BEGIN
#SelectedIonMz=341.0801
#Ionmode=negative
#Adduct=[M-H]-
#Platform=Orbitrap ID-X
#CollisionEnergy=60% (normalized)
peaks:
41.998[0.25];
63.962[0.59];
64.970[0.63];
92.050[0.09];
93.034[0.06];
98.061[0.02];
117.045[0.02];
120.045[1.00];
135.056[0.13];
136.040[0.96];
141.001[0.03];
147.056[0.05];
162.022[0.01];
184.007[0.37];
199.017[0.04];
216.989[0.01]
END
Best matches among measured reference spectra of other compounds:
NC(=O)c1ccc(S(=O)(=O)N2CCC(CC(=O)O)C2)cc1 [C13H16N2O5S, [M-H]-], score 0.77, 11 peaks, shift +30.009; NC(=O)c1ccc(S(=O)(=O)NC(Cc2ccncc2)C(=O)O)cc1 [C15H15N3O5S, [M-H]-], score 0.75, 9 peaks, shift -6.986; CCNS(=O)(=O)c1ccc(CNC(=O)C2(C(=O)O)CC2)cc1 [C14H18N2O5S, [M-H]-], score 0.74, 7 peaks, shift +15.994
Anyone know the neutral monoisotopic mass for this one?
342.0886
Formula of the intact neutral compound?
C14H18N2O6S
Fragment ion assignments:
199.017 C7H7N2O3S-, 184.007 C7H6NO3S-, 120.045 C7H6NO-, 93.034 C6H5O-, 92.050 C6H6N-, 64.970 HO2S-, 63.962 O2S-, 41.998 CNO-
Can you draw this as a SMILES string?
COC1(C(=O)O)CCN(S(=O)(=O)c2ccc(C(N)=O)cc2)CC1
